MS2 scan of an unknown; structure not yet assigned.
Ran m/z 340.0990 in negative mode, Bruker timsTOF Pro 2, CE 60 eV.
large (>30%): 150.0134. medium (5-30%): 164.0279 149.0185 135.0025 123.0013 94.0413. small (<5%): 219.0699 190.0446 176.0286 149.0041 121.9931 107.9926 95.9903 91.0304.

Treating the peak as [M-H]- leaves a neutral of 340.0990 + 1.0073 = 341.1063 Da.
Formula: C15H15N7OS, +1.2 ppm, RDBE 12 (one of 73 candidates at 10 ppm).
Which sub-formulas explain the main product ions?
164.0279 C7H6N3S-, loss of C8H8N4O
150.0134 C6H4N3S-, loss of C9H10N4O
149.0185 C7H5N2S-, loss of C8H9N5O
135.0025 C6H3N2S-, loss of C9H11N5O
94.0413 C4H4N3-, loss of C11H10N4OS
Rough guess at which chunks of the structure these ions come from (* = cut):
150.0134 *N(*)c1ncnc2sccc12
135.0025 *c1ncnc2sccc12
94.0413 *Nc1ccncn1
Identified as N-(pyrimidin-4-yl)-4-{thieno[2,3-d]pyrimidin-4-yl}piperazine-1-carboxamide (C15H15N7OS); SMILES: O=C(Nc1ccncn1)N1CCN(c2ncnc3sccc23)CC1
